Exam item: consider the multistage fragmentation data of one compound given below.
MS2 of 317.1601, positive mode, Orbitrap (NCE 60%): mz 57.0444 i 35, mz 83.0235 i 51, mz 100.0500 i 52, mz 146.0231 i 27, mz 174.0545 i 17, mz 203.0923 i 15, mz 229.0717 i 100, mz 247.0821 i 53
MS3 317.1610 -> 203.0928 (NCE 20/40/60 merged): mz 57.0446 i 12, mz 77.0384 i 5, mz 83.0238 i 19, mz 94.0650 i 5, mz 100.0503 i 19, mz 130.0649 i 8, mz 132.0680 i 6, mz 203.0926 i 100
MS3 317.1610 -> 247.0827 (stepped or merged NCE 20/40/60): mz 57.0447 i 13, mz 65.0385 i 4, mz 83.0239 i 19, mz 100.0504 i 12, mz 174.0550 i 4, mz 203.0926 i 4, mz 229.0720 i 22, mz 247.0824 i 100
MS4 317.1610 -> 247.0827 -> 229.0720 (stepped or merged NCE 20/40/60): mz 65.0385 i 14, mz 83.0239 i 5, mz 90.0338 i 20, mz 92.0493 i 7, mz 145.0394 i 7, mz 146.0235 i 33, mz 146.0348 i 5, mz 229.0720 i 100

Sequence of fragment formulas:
C16H21N4O3+ -(C6H10O2)-> C10H11N4O+
C16H21N4O3+ -(C5H10)-> C11H11N4O3+ -(H2O)-> C11H9N4O2+
Which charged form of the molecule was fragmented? [M+H]+. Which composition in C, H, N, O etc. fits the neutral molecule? C16H20N4O3. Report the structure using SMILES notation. CCCCCOC(=O)c1ccc(Nc2nc(=O)[nH]nc2C)cc1.
